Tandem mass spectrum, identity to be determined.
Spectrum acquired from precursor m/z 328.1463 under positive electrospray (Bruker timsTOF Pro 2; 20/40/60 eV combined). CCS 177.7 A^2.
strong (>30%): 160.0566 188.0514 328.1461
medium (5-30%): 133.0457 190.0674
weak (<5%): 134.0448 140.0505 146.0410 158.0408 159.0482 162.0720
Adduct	[M+H]+
Formula	C18H18FN3O2
Groups	amide, lactam, benzene ring, pyridine, pyrrolidine, aryl fluoride
Name	7-(7-fluoro-2-methylquinoline-3-carbonyl)-2,7-diazaspiro[4.4]nonan-3-one
Smiles	c1cc(F)cc2nc(C)c(C(=O)N3CCC4(CNC(=O)C4)C3)cc12
